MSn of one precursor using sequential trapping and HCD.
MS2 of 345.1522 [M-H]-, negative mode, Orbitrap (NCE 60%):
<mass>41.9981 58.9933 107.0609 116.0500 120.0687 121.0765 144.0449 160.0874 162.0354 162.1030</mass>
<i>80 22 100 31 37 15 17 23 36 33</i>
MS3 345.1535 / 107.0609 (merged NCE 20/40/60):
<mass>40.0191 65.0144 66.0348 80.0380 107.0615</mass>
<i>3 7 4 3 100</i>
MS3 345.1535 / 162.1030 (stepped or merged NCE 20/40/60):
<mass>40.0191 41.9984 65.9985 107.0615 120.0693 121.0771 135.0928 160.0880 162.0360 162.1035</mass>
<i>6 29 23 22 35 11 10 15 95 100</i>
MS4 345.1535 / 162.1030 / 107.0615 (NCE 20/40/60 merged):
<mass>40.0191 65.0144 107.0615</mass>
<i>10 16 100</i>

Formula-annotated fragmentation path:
C18H19F2N4O-, minus C12H12F2N2O gives C6H7N2-
C18H19F2N4O-, minus C9H7F2NO gives C9H12N3-, minus C3H5N gives C6H7N2-
formula: C18H20F2N4O
smiles: C1c2cc(C3CC3)nn2CCN1C(=O)NC(c1ccccc1)C(F)F
